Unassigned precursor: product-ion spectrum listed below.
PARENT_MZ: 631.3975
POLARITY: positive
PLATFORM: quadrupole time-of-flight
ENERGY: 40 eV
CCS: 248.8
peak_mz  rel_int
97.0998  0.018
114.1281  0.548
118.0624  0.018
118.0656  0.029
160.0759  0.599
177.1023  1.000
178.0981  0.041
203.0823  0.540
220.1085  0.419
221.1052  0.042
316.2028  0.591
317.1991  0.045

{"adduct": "[2M+H]+", "neutral_mass": "315.1947", "fragments": "316.2028 C18H26N3O2+, 203.0823 C11H11N2O2+, 177.1023 C10H13N2O+, 160.0759 C10H10NO+, 114.1281 C7H16N+", "formula": "C18H25N3O2", "rdbe": "8", "smiles": "CCCC1(CNC(=O)NCC2CC(=O)Nc3ccccc32)CC1"}
